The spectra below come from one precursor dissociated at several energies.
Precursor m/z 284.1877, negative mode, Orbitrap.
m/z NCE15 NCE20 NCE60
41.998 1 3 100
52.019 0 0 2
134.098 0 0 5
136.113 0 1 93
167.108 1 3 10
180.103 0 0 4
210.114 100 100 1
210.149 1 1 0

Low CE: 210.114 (C11H16NO3-) most intense. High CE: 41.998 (CNO-) most intense.
Precursor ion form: [M-H]-. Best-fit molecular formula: C15H27NO4. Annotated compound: N-Boc-(R)-2-amino-4-cyclohexylbutanoic acid. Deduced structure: C(CC1CCCCC1)C(NC(=O)OC(C)(C)C)C(=O)O.
